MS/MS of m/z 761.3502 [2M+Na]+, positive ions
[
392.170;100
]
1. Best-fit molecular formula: C19H23N5O3
2. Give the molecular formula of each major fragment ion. 392.170 C19H23N5NaO3+
3. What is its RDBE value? 11
4. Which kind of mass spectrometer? Bruker timsTOF Pro 2
5. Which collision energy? 40 eV
6. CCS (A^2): 268.0
